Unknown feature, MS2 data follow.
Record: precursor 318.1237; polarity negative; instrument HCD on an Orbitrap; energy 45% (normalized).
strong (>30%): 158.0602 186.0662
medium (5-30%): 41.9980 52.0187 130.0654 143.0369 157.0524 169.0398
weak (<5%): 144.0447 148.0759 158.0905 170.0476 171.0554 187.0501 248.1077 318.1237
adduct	[M-H]-
formula	C19H17N3O2
smiles	c1cccc(CCC(=O)NN=Cc2ccc3cccc(O)c3n2)c1
